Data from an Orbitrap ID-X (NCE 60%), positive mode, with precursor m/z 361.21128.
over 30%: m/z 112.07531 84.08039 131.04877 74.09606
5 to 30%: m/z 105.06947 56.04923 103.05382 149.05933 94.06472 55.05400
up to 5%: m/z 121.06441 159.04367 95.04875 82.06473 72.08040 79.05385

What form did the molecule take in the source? [M+H]+
Which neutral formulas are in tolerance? C15H28F4N2O3 (+1.1 ppm), C20H28N2O4 (-2.5 ppm), C11H30FN6O4P (-2.8 ppm), C12H30ClFN6O3 (-3.3 ppm), C13H28N8O2S (-4.4 ppm); 20 CHNOPSFCl formulas within 5 ppm
Which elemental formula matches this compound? C20H28N2O4
Fragment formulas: 131.04877 C9H7O+, 112.07531 C6H10NO+, 84.08039 C5H10N+
Any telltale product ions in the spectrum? 84.08039 = tetrahydropyridinium (piperidine type)
Give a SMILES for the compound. CC(C)N(C)C(=O)C1CCN(C(=O)CCc2ccc(C(=O)O)cc2)CC1
